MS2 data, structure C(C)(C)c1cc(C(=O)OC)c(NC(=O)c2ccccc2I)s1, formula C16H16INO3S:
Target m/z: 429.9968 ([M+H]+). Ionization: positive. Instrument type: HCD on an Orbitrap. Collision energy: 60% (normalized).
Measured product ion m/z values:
> 30 % at m/z 94.0405, 230.9294.
5–30 % at m/z 76.0301, 104.0248.
≤ 5 % at m/z 202.9343, 220.9446.
